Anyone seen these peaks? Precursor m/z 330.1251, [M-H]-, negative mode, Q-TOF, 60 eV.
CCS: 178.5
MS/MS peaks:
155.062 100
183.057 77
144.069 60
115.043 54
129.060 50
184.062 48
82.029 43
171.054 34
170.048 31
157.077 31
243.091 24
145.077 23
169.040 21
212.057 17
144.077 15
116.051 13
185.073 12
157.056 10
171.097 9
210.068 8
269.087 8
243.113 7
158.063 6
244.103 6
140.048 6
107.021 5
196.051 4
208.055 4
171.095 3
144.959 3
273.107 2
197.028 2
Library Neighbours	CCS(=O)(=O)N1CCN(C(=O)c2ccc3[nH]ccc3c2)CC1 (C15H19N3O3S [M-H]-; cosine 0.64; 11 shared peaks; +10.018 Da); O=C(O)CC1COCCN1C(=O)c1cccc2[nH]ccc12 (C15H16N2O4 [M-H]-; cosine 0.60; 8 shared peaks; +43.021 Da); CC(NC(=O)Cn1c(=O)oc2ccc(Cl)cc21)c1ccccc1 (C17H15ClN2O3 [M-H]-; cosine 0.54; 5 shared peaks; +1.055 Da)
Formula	C20H17N3O2
Fragments	183.057 C11H7N2O-; 171.054 C10H7N2O-; 170.048 C10H6N2O-; 157.077 C10H9N2-; 155.062 C10H7N2-; 144.069 C9H8N2-; 115.043 C8H5N-; 82.029 C4H4NO-
Groups	amide; benzene ring; indole
Smiles	Cc1cc2cc(NC(=O)c3c(-c4ccccc4)noc3C)ccc2[nH]1
